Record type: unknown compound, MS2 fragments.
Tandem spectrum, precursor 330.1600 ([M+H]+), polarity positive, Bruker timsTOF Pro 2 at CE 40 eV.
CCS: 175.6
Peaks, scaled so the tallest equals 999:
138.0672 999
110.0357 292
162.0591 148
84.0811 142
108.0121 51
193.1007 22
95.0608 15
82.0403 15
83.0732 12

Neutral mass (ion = [M+H]+): 330.1600 - 1.0073 = 329.1527 Da.
Formula: C13H23N5O3S, +1.7 ppm, RDBE 5 (one of 42 candidates at 10 ppm).
Taking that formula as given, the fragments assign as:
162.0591 C6H12NO2S+, loss of C7H12N4O
138.0672 C6H8N3O+, loss of C7H16N2O2S
110.0357 C4H4N3O+, loss of C9H20N2O2S
108.0121 C2H6NO2S+, loss of C11H18N4O
84.0811 C5H10N+, loss of C8H14N4O3S; tetrahydropyridinium (piperidine type)
Proposed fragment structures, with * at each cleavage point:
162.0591 *C1CCN(S(C)(=O)=O)CC1
138.0672 *C(=O)Nc1cnn(CC)c1
110.0357 *C(=O)Nc1cnn(*)c1
84.0811 *C1CCN(*)CC1
Output: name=3-(1-ethyl-1H-pyrazol-4-yl)-1-(1-methanesulfonylpiperidin-4-yl)-1-methylurea; formula=C13H23N5O3S; smiles=CCn1cc(NC(=O)N(C)C2CCN(S(C)(=O)=O)CC2)cn1
